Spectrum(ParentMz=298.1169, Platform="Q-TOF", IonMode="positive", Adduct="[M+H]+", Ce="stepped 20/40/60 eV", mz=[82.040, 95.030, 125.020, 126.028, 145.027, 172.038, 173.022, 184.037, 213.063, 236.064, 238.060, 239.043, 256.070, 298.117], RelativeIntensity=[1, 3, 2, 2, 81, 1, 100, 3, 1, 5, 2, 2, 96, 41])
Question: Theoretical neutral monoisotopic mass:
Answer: 297.1089
Question: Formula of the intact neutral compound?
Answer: C14H14F3N3O
Question: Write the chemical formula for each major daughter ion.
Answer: 256.070 C11H9F3N3O+, 236.064 C11H8F2N3O+, 173.022 C8H4F3O+, 145.027 C7H4F3+
Question: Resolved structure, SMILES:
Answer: c1nn(C(C)C)cc1NC(=O)c1cccc(C(F)(F)F)c1
